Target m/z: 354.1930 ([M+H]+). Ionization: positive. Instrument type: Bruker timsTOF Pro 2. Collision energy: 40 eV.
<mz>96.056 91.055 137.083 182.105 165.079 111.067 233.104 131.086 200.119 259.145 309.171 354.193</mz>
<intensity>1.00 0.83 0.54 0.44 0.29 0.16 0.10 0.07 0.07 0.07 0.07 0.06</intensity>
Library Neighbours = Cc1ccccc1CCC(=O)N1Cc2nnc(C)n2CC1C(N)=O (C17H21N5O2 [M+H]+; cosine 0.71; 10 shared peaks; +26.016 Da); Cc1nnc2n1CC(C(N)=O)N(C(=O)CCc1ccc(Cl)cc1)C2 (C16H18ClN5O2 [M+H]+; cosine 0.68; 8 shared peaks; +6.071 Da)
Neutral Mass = 353.1852
Candidate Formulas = C19H23N5O2 (+1.6 ppm), C16H24FN5O3 (-1.7 ppm), C16H27ClF3N3 (+3.3 ppm), C12H28N5O5P (+8.3 ppm), C17H22F3N5 (+8.5 ppm); 35 CHNOPSFCl formulas within 10 ppm
Formula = C19H23N5O2
Diagnostic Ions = 91.055 = benzyl/tropylium
Groups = amide, benzene ring
Smiles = Cc1nnc2n1CC(C(N)=O)N(C(=O)CC1CC(c3ccccc3)C1)C2
